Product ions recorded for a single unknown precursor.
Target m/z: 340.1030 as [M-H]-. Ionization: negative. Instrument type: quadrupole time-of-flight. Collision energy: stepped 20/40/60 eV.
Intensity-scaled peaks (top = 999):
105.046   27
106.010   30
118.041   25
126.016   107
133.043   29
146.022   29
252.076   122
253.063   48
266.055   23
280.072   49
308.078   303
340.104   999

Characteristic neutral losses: CH4O (methanol) to 308.078
What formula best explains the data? C14H14F3N5O2
Structural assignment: COC1CN(C(=O)c2cccc(C(F)(F)F)n2)CC1c1c[nH]nn1
